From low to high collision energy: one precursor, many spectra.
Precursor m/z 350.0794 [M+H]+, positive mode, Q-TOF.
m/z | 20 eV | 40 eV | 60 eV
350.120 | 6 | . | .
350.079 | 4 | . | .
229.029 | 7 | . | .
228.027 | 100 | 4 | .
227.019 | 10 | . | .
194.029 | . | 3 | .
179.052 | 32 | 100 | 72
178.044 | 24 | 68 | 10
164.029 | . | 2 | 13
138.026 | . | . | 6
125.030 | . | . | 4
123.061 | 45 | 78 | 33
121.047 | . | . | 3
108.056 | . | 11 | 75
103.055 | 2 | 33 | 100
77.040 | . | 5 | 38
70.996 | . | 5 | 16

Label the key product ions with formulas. 228.027 C8H10N3OS2+, 227.019 C8H9N3OS2+, 123.061 C8H8F+. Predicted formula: C16H16FN3OS2. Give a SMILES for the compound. CC(c1ccccc1F)S(=O)Cc1csc(-c2cnn(C)c2)n1.
